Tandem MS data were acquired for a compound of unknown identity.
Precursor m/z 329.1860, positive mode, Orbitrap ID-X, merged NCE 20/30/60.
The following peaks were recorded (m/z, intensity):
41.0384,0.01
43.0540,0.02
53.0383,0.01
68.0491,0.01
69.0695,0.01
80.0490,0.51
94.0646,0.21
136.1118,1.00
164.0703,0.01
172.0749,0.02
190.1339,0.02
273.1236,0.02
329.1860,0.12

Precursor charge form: [M+H]+
Formula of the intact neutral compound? C19H24N2O3
Molecular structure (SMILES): CC(C)CC(C(=O)Nc1ccc2c(c1)OCCCO2)n1cccc1
